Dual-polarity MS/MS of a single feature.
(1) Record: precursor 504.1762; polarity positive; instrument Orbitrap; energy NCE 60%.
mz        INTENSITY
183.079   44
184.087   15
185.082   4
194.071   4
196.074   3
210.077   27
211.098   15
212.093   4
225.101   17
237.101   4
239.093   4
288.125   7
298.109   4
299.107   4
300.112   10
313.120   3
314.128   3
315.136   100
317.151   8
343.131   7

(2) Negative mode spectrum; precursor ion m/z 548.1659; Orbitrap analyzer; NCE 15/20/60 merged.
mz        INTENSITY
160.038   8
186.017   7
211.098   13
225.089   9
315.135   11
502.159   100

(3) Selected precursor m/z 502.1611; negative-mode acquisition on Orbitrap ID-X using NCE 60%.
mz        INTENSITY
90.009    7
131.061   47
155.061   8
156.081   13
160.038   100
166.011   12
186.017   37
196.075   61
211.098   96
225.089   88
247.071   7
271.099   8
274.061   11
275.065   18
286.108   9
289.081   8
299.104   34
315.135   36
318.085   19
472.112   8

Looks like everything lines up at 503.1689 from 504.1762 as [M+H]+, 503.1677 from 548.1659 as [M+HCOO]-, 503.1684 from 502.1611 as [M-H]- neutral.
{"formula": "C26H20F3N7O", "fragments": "from the [M+H]+ precursor, 298.109 C18H12N5+; 212.093 C11H10N5+; 210.077 C11H8N5+", "class": "Anilides", "smiles": "Cc1ccc(C(=O)Nc2cccc(C(F)(F)F)c2)cc1Nc1nc(-c2cccnc2)nc2nn(C)cc12", "name": "NVP-BHG712 isomer"}
